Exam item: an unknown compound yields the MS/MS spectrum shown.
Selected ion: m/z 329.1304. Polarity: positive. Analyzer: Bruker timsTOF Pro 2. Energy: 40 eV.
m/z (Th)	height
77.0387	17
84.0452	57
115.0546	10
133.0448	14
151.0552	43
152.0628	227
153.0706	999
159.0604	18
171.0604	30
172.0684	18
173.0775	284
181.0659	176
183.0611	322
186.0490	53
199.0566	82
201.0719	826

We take [M+H]+, so the intact neutral weighs 329.1304 - 1.0073 = 328.1231 Da.
Formula: C18H17FN2O3, +2.4 ppm, RDBE 11 (one of 62 candidates at 10 ppm).
Peak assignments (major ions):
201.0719 C13H10FO+, loss of C5H8N2O2
199.0566 C13H8FO+, loss of C5H10N2O2
186.0490 C12H7FO+, loss of C6H11N2O2
183.0611 C13H8F+, loss of C5H10N2O3
173.0775 C12H10F+, loss of C6H8N2O3
171.0604 C12H8F+, loss of C6H10N2O3
84.0452 C4H6NO+, loss of C14H12FNO2
Bond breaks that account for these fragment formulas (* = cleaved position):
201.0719 *Cc1ccccc1Oc1ccccc1F
199.0566 *Cc1ccccc1Oc1ccccc1F
186.0490 *c1ccccc1Oc1ccccc1F
84.0452 *C1CCC(=O)N1
Note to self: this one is O=C1CCC(C(=O)NCc2ccccc2Oc2ccccc2F)N1, C18H17FN2O3.
